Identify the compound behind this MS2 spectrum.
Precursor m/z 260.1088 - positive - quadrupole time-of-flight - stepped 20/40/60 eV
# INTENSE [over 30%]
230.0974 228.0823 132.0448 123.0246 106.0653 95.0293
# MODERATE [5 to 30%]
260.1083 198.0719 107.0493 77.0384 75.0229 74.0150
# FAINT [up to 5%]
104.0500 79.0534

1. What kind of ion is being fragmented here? [M+H]+
2. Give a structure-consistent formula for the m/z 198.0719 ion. C13H9FN+
3. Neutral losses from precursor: CH2O (formaldehyde) to 230.0974; CH4O (methanol) to 228.0823
4. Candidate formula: C15H14FNO2
5. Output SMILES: COCc1ccc(NC(=O)c2ccccc2F)cc1
